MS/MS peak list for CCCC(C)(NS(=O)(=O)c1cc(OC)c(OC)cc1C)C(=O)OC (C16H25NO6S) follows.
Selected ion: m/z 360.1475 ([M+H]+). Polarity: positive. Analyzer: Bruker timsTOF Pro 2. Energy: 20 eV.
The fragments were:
MAJOR (above 30% of base peak)	151.075 / 167.071 / 215.038
MODERATE (5-30%)	300.128
MINOR (below 5%)	216.029 / 217.030 / 217.035
Collision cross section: 181.3
